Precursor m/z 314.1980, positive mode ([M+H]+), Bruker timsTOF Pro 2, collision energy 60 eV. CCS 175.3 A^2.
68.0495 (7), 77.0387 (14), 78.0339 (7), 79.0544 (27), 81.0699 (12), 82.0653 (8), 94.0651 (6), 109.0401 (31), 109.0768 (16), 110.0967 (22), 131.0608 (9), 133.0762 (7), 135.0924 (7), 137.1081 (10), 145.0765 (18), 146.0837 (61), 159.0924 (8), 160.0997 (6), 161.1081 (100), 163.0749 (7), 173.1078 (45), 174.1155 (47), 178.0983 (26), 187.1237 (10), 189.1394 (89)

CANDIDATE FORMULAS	C9H25ClFN9 (+0.6 ppm), C17H23N5O (+1.5 ppm), C13H28FNO6 (+2.1 ppm), C16H28ClN3O (-4.4 ppm), C11H28ClN5O3 (+8.5 ppm); 17 CHNOPSFCl formulas within 10 ppm
FORMULA	C17H23N5O
PRECURSOR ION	C17H24N5O+
FRAGMENTS	189.1394 C12H17N2+; 161.1081 C10H13N2+; 146.0837 C9H10N2+
SMILES	COc1ccnc(N2CCCC2c2nc3c(n2C)CCCC3)n1
NAME	2-[1-(4-methoxypyrimidin-2-yl)pyrrolidin-2-yl]-1-methyl-4,5,6,7-tetrahydro-1H-1,3-benzodiazole
